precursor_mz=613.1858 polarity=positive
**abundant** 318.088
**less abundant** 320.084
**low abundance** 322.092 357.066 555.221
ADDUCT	[2M+Na]+
FORMULA	C15H18ClNO3
INSTRUMENT	Bruker timsTOF Pro 2
COLLISION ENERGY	stepped 20/40/60 eV
CCS	225.5
